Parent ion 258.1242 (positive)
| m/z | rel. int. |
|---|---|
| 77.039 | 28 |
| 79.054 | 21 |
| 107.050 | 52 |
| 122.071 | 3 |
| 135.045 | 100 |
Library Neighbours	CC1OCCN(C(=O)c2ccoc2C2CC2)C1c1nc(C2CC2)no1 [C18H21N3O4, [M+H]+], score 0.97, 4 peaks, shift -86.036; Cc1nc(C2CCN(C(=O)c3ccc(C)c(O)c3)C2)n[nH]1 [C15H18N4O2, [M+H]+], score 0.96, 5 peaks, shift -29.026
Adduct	[M+H]+
Candidate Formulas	C7H15N9S (-0.7 ppm), C14H15N3O2 (+1.9 ppm), C11H19ClF3N (+4.3 ppm), C6H20ClN7S (-7.9 ppm); 17 CHNOPSFCl formulas within 10 ppm
Formula	C14H15N3O2
Fragments	135.045 C8H7O2+, 107.050 C7H7O+, 77.039 C6H5+
Smiles	Cc1ccc(C(=O)N2CCCc3n[nH]cc32)cc1O
Instrument	Bruker timsTOF Pro 2
Collision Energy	40 eV
Ccs	167.0
